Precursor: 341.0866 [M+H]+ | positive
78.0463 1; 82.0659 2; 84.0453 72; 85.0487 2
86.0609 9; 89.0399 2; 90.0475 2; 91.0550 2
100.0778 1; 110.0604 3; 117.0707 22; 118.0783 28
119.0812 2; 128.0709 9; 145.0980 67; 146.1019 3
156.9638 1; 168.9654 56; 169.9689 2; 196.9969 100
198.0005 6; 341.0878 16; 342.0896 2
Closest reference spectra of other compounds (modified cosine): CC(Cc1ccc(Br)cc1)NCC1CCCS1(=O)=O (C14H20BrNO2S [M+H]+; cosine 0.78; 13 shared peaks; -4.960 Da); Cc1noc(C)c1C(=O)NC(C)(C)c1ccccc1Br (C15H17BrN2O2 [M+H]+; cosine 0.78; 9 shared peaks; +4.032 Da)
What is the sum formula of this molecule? C15H21BrN2O2
Product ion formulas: 196.9969 C9H10Br+, 145.0980 C6H13N2O2+, 84.0453 C4H6NO+
SMILES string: CC(C)(NC(=O)CC1CNCCO1)c1ccc(Br)cc1
MS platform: Bruker timsTOF Pro 2
Energy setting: 20/40/60 eV combined
Collision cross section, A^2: 172.2
